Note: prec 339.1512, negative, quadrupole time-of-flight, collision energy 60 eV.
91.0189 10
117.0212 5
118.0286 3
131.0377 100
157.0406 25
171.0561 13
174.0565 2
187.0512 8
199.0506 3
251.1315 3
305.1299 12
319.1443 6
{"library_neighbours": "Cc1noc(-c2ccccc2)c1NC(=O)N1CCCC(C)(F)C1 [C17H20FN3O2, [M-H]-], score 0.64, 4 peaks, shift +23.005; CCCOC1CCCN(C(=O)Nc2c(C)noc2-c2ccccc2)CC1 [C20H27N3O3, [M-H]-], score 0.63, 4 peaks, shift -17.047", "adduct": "[M-H]-", "formula": "C20H21FN2O2", "rdbe": "11", "smiles": "c1(NC(C)=O)cc(C(=O)N2CCC(c3ccccc3C)C2)ccc1F"}
